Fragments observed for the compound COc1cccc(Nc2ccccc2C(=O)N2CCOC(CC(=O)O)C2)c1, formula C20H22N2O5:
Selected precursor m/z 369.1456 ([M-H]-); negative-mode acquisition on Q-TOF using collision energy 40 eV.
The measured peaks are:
182.0620:18
183.0687:70
198.0926:100
242.0829:19
Ion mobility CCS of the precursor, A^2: 186.6
